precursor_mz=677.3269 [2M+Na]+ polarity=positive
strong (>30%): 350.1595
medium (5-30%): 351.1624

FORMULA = C17H21N5O2
FRAGMENTS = 350.1595 C17H21N5NaO2+
INSTRUMENT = Bruker timsTOF Pro 2
COLLISION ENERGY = 20 eV
CCS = 254.5
